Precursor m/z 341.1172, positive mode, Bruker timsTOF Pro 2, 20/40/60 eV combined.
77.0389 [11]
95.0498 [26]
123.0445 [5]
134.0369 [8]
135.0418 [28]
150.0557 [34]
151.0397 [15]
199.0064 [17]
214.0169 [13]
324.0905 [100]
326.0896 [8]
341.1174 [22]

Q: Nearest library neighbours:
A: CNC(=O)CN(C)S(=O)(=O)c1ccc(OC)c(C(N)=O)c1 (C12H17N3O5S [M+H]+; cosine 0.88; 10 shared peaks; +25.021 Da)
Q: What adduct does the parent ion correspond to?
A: [M+H]+
Q: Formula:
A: C15H20N2O5S
Q: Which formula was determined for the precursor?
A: C15H21N2O5S+
Q: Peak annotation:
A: 324.0905 C15H18NO5S+, 214.0169 C8H8NO4S+, 199.0064 C8H7O4S+, 150.0557 C8H8NO2+, 134.0369 C8H6O2+, 95.0498 C6H7O+, 77.0389 C6H5+
Q: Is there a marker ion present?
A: 77.0389 = phenyl
Q: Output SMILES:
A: COc1ccc(S(=O)(=O)N2CCC3(CCOC3)C2)cc1C(N)=O
